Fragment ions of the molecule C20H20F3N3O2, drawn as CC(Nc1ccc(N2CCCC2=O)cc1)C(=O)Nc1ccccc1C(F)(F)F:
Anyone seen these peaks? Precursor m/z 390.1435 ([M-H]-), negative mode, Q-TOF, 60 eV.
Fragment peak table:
100.019|25[C7H2N-]  120.025|44[C7H3FN-]  140.032|31[C7H4F2N-]  160.038|100[C7H5F3N-]  175.087|4[C10H11N2O-]  194.042|5[C10H6F2NO-]  199.026|3[C9H4F3NO-]  214.048|17[C10H7F3NO-]
